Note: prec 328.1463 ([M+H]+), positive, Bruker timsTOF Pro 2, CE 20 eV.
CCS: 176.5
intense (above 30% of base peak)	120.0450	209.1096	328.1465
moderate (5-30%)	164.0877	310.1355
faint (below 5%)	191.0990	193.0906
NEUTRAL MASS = 327.1383
FRAGMENTS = 310.1355 C18H17FN3O+; 209.1096 C11H14FN2O+; 191.0990 C11H12FN2+; 164.0877 C10H11FN+
FORMULA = C18H18FN3O2
RDBE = 11
SMILES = O=C(Cc1cccnc1)NC1CCCN(c2ccccc2F)C1=O
